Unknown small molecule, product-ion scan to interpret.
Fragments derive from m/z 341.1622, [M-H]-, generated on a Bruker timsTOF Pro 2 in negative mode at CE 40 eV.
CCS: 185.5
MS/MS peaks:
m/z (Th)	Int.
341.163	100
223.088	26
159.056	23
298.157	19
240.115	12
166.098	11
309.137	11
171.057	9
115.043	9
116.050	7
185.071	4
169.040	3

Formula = C18H22N4O3
Name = (3aR,7aS)-5-(1H-indole-4-carbonyl)-1-(2-methoxyethyl)-octahydro-1H-imidazo[4,5-c]pyridin-2-one
Smiles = COCCN1C(=O)NC2CN(C(=O)c3cccc4[nH]ccc34)CCC21
